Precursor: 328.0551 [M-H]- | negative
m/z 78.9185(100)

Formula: C14H20BrNO3
Fragments: 78.9185 Br-
Smiles: C(C)(O)(CCOC)CNC(=O)c1ccc(Br)c(C)c1
Instrument: Bruker timsTOF Pro 2
Collision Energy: 60 eV
Ccs: 172.4
